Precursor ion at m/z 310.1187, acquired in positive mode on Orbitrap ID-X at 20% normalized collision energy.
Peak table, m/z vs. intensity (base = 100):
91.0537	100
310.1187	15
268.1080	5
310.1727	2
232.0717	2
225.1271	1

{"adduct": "[M+H]+", "precursor_ion": "C17H16N3O3+", "formula": "C17H15N3O3", "rdbe": "12", "smiles": "C1C(=O)N(Cc2ccccc2)CC1c1noc(-c2ccco2)n1"}
